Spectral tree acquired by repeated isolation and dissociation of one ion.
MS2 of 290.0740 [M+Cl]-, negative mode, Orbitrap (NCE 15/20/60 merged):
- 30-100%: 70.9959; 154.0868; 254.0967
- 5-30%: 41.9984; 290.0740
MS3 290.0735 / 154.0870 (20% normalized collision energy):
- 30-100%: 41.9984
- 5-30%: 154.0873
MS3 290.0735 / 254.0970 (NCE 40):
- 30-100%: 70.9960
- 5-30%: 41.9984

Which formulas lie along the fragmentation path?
C11H17ClN3O2S-, minus C3H5ClN2S gives C8H12NO2-
C11H17ClN3O2S-, minus ClH gives C11H16N3O2S-
formula	C11H17N3O2S
smiles	Cc1nnsc1C(=O)NCC1(O)CCCCC1
